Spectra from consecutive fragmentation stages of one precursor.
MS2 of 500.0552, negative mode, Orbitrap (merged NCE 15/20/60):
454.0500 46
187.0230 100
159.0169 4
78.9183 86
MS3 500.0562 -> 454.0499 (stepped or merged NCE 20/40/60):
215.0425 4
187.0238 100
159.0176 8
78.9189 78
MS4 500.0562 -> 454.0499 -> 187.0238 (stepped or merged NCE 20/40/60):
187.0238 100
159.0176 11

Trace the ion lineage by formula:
C19H18BrF3N5O3- -(CH2O2)-> C18H16BrF3N5O- -(C12H14BrNO)-> C6H2F3N4-
What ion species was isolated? [M+HCOO]-
Anyone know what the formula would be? C18H17BrF3N5O
Proposed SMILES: FC(F)(F)c1nnc2ccc(NCC3(c4cccc(Br)c4)CCOCC3)nn12
